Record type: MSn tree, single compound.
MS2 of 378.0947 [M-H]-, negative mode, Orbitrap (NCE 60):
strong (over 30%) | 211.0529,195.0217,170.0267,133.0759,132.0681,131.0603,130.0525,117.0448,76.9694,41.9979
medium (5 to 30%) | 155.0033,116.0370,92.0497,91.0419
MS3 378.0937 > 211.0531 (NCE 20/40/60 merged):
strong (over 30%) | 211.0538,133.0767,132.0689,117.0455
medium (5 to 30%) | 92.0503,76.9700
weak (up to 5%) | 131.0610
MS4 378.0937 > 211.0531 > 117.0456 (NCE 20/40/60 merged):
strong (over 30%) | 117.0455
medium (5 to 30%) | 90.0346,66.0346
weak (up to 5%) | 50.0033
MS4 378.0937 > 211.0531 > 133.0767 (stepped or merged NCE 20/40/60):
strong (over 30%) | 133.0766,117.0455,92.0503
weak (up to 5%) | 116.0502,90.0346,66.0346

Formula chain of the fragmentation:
C17H20N3O3S2- -(C8H9NOS)-> C9H11N2O2S- -(CH2O2S)-> C8H9N2-
{"formula": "C17H21N3O3S2", "smiles": "CCCc1cc(C(=O)NN=C(C)c2ccc(NS(C)(=O)=O)cc2)cs1"}
